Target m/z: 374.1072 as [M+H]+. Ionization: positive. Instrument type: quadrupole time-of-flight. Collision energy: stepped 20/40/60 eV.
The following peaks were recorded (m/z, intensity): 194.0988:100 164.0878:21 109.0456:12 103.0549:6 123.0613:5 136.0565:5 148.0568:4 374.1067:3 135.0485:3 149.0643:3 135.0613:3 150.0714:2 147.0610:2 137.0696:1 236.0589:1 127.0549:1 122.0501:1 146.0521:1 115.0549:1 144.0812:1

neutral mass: 373.0993
precursor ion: C19H18ClFN3O2+
fragments: 194.0988 C11H13FNO+, 164.0878 C10H11FN+, 109.0456 C7H6F+
diagnostic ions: 109.0456 = fluorobenzyl
formula: C19H17ClFN3O2
rdbe: 12
groups: tertiary amine, benzene ring, morpholine, aryl fluoride, aryl chloride
smiles: Fc1ccccc1C1CN(Cc2nc(-c3cccc(Cl)c3)no2)CCO1
